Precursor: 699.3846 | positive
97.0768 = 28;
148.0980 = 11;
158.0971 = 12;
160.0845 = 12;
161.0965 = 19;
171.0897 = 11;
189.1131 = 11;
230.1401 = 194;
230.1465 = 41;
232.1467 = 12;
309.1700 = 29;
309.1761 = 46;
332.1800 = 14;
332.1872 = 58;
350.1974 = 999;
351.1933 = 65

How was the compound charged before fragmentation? [2M+H]+
Formula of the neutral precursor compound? C20H23N5O
Formula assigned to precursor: C40H47N10O2+
Can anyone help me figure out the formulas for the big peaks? 350.1974 C20H24N5O+; 332.1872 C20H22N5+; 230.1401 C12H16N5+
Compound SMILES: Cc1cc(C)n(-c2ccc(N3CC(C)OC(c4ccccc4)C3)nn2)n1
Library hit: 4-[6-(3,5-dimethyl-1H-pyrazol-1-yl)pyridazin-3-yl]-2-methyl-6-phenylmorpholine
MS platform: Bruker timsTOF Pro 2
CE: 60 eV
